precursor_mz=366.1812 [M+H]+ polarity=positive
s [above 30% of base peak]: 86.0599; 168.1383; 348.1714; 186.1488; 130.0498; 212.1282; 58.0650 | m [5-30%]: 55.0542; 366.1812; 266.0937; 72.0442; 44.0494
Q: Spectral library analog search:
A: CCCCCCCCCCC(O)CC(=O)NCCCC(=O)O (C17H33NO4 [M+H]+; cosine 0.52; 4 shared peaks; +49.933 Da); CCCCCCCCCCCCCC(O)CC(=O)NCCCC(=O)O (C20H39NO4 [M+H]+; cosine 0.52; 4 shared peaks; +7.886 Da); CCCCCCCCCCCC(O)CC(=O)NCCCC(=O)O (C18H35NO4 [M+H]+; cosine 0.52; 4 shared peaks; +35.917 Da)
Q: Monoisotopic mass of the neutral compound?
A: 365.1751
Q: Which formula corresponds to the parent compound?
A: C18H24FN3O4
Q: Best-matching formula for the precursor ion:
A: C18H25FN3O4+
Q: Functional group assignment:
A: amide; alcohol; urea; benzene ring; morpholine; aryl fluoride
Q: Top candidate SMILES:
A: c1cc(NC(=O)N2CCOCC2C2CCCCC2O)cc(C(N)=O)c1F
Q: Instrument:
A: Orbitrap ID-X, MSn scans merged into one pseudo-MS2
Q: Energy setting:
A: merged NCE 15/20/40/60
